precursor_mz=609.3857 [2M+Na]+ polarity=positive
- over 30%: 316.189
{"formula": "C17H27NO3", "fragments": "316.189 C17H27NNaO3+", "instrument": "Bruker timsTOF Pro 2", "collision_energy": "40 eV", "ccs": "259.3"}
